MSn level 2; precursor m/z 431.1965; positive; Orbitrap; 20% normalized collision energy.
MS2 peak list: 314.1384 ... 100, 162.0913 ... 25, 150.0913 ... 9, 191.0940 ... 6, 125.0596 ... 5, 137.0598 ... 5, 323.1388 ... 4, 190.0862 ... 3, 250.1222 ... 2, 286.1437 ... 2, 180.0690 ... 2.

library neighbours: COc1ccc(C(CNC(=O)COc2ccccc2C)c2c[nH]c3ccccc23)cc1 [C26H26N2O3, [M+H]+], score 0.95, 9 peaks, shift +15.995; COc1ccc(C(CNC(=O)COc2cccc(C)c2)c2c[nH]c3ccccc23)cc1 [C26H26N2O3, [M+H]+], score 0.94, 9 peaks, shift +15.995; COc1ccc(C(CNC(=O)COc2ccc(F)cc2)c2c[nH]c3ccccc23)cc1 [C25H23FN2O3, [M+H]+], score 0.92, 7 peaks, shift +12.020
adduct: [M+H]+
neutral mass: 430.1893
formula: C26H26N2O4
fragments: 314.1384 C18H20NO4+, 162.0913 C10H12NO+, 150.0913 C9H12NO+
rdbe: 15
smiles: COc1ccc(C(CNC(=O)COc2ccccc2OC)c2c[nH]c3ccccc23)cc1
